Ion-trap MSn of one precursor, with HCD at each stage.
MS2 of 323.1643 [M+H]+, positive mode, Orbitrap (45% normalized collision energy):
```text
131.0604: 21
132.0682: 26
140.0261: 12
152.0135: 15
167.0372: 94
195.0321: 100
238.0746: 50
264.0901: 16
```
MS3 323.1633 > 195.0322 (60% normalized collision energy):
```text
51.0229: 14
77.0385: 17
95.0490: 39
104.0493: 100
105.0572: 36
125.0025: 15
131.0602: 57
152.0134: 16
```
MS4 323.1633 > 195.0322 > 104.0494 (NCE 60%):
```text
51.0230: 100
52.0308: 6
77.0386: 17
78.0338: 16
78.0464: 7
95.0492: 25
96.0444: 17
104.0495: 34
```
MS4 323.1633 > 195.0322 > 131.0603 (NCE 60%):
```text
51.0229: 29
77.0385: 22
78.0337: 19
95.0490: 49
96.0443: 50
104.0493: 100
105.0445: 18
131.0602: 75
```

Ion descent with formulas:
C16H24ClN4O+ -(C7H16N2)-> C9H8ClN2O+ -(CHClO)-> C8H7N2+
formula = C16H23ClN4O
smiles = C(=O)(c1cc(NC2CC2)ncc1Cl)N1CCN(C(C)C)CC1
